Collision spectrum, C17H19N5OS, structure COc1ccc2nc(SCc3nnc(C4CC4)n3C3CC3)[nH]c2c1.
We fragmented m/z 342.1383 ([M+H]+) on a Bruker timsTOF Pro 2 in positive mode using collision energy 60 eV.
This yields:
77.0396 242 C6H5+
78.0338 211
79.0418 209
80.0495 286
93.0449 589 C5H5N2+
93.0585 220
94.0647 616
97.0639 228
106.0529 476 C6H6N2+
119.0595 339 C7H7N2+
134.0724 999 C7H8N3+
136.0865 183 C7H10N3+
148.0896 209
160.0883 483 C9H10N3+
161.0949 284
162.1032 210 C9H12N3+
